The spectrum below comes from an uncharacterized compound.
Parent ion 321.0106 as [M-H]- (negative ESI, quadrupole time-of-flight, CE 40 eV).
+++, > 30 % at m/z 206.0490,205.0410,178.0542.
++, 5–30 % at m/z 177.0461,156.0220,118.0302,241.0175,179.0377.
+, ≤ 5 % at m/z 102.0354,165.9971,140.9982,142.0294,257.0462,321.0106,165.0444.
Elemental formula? C14H11ClN2O3S
Candidate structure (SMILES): COc1ccc(Cl)c(NS(=O)(=O)c2ccc(C#N)cc2)c1
